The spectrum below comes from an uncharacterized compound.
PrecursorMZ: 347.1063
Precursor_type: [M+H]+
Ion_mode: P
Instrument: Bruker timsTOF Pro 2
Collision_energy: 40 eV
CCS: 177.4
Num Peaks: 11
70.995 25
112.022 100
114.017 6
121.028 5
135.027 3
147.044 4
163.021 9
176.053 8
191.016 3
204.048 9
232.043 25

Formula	C17H18N2O4S
Smiles	Cc1nc(COc2cccc(C(=O)N3CCC(C(=O)O)C3)c2)cs1
